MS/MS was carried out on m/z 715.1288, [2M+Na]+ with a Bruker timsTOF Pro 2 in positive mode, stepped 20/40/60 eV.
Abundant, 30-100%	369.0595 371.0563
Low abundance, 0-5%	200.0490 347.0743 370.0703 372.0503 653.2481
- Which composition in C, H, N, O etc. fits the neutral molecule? C15H14ClF3N2O2
- Formula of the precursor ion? C30H28Cl2F6N4NaO4+
